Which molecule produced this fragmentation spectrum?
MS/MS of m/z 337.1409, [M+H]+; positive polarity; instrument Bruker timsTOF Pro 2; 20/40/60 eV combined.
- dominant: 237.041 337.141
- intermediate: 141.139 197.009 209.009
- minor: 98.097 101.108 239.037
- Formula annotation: C14H20ClF3N4
- Report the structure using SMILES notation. CC(CNc1ncc(C(F)(F)F)cc1Cl)N1CCN(C)CC1
